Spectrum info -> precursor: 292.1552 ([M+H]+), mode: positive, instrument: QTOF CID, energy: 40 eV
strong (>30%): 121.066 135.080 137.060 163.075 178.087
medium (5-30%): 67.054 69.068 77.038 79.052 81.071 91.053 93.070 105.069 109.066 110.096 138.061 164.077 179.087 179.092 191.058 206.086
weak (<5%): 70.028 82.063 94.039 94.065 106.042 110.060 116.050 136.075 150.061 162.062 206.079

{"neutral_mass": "291.1471", "precursor_ion": "C16H22NO4+", "fragments": "178.087 C10H12NO2+, 163.075 C10H11O2+, 137.060 C8H9O2+, 135.080 C9H11O+, 121.066 C8H9O+", "diagnostic_ions": "121.066 = methoxybenzyl, 91.053 = benzyl/tropylium, 77.038 = phenyl", "formula": "C16H21NO4", "rdbe": "7", "groups": "amide; alcohol; methoxy; benzene ring", "smiles": "OC(C)(C(=O)N1CCOc2cc(OC)ccc2C1)C1CC1"}
